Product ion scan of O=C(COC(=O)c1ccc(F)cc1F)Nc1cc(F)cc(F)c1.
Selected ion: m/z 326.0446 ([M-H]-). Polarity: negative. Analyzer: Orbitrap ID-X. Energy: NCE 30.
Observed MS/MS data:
113.0204; 100% [C6H3F2-]
151.0195; 2%
157.0101; 92% [C7H3F2O2-]
222.0530; 4%
250.0481; 16%
278.0430; 5% [C14H7F3NO2-]
